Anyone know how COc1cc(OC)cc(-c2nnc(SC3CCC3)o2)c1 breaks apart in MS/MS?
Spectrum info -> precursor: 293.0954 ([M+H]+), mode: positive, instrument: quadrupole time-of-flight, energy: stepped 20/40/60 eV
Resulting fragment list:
293.0958:100 <C14H17N2O3S+>; 239.0490:68 <C10H11N2O3S+>; 165.0554:45; 122.0371:29 <C7H6O2+>; 137.0605:20 <C8H9O2+>; 251.0489:20 <C11H11N2O3S+>; 164.0707:19; 163.0636:12; 87.0264:12 <C4H7S+>; 77.0389:11 <C6H5+>;
107.0135:8; 196.0427:8; 107.0498:6 <C7H7O+>; 181.0733:5; 109.0651:4 <C7H9O+>; 190.0504:4 <C10H8NO3+>; 79.0179:4; 193.0733:4; 94.0416:4 <C6H6O+>; 241.0465:4
Ion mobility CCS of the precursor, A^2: 170.3
